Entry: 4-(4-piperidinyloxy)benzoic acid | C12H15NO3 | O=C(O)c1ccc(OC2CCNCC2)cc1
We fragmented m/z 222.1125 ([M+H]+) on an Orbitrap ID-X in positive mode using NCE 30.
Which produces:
42.034  4
55.054  8
56.049  32
67.054  3
84.080  100
222.113  7
